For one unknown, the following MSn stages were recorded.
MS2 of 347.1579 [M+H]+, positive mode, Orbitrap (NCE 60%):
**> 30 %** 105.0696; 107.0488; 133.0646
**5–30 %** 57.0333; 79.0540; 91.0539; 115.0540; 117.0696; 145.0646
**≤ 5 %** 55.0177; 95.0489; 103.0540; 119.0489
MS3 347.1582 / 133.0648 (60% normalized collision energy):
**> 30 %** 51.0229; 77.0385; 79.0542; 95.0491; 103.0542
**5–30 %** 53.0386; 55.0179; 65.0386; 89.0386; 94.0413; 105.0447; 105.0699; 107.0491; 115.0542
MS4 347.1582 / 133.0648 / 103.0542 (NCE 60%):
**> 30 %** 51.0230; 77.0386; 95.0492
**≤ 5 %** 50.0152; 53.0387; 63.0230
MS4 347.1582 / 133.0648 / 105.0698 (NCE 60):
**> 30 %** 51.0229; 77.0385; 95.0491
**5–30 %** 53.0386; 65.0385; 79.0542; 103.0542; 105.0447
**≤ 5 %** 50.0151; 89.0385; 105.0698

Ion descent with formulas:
C16H22F3N2O3+, minus C7H13F3N2O2 gives C9H9O+, minus CH2O gives C8H7+
C16H22F3N2O3+, minus C7H13F3N2O2 gives C9H9O+, minus CO gives C8H9+
Provide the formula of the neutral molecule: C16H21F3N2O3. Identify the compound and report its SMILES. CC(C)C(NC(=O)NC1c2ccccc2OCC1CO)C(F)(F)F.
